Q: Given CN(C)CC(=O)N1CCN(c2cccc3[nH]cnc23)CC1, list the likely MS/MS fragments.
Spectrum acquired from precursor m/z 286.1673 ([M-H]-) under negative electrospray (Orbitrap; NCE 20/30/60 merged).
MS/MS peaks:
TALL [> 30 %]: 158.072, 201.114, 286.167. MEDIUM [5–30 %]: 41.998, 131.048, 132.056. SHORT [≤ 5 %]: 101.072, 117.045, 144.056.
